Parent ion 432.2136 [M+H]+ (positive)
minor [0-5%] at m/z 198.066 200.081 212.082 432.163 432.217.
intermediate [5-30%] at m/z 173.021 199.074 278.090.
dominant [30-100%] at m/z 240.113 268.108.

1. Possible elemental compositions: C15H26F5N7O2 (-1.1 ppm), C23H25N7O2 (-1.5 ppm), C16H31F2N3O8 (-3.7 ppm); 61 CHNOPSFCl formulas within 5 ppm
2. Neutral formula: C23H25N7O2
3. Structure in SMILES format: CCC(C(=O)N1CCN(c2ncccn2)CC1)n1c2ccccc2c2cnn(C)c(=O)c21
4. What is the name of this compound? 3-METHYL-5-{1-OXO-1-[4-(PYRIMIDIN-2-YL)PIPERAZIN-1-YL]BUTAN-2-YL}-3H,4H,5H-PYRIDAZINO[4,5-B]INDOL-4-ONE
5. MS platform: Orbitrap ID-X
6. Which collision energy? NCE 20/30/60 merged
